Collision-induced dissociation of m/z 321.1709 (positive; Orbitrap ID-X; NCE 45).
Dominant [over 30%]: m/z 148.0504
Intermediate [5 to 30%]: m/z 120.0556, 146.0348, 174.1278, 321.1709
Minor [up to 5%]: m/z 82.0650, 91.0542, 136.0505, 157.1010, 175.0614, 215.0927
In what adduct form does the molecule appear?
[M+H]+
Parent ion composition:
C19H21N4O+
Dominant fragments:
174.1278 C12H16N+, 148.0504 C7H6N3O+, 146.0348 C7H4N3O+
From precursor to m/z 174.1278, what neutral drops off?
C7H5N3O
Motif-indicating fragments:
91.0542 = benzyl/tropylium
Formula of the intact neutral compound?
C19H20N4O
Key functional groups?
amide; benzene ring; pyridine; piperidine; imidazole
Propose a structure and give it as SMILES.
CC1CN(C(=O)c2cnc3nc[nH]c3c2)CCC1c1ccccc1
